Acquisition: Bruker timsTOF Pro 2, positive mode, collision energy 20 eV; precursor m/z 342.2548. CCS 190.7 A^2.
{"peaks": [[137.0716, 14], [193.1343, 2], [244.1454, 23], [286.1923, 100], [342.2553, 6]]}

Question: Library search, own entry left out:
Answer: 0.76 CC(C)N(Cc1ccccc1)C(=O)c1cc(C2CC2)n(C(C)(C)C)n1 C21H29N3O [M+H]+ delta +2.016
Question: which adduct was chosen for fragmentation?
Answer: [M+H]+
Question: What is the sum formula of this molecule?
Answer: C21H31N3O
Question: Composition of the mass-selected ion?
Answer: C21H32N3O+
Question: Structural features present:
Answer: amide, benzene ring, pyrazole
Question: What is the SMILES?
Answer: Cc1cccc(C(C)C)c1NC(=O)c1cc(C(C)C)n(C(C)(C)C)n1
